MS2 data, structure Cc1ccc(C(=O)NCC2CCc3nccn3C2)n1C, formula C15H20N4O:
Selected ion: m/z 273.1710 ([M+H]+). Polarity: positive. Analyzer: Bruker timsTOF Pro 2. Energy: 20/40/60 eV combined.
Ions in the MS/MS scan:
273.172 100.0; 122.060 71.8; 178.098 17.5; 96.081 10.9; 121.076 7.9; 94.066 6.7; 135.092 5.9; 153.103 4.2
CCS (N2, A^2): 166.9
